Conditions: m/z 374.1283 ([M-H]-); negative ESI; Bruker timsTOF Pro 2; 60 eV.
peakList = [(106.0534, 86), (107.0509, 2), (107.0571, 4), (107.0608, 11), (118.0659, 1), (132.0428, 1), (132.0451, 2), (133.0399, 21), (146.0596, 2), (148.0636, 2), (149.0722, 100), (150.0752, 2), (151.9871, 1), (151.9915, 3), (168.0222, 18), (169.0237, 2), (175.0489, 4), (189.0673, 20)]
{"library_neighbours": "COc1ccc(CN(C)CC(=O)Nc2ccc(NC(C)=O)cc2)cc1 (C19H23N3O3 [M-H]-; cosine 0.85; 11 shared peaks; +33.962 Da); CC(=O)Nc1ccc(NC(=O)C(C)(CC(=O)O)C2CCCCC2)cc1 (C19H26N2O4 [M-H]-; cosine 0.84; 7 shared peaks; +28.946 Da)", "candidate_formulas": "C19H22ClN3O3 (+1.6 ppm), C11H20F3N5O6 (-2.6 ppm), C13H29NO7S2 (-7.9 ppm); 99 CHNOPSFCl formulas within 10 ppm", "formula": "C19H22ClN3O3", "fragments": "189.0673 C10H9N2O2-, 168.0222 C8H7ClNO-, 149.0722 C8H9N2O-, 133.0399 C7H5N2O-, 107.0608 C6H7N2-, 106.0534 C6H6N2-", "rdbe": "10", "smiles": "c1cc(CN(C)CC(=O)Nc2ccc(NC(C)=O)cc2)cc(Cl)c1OC"}
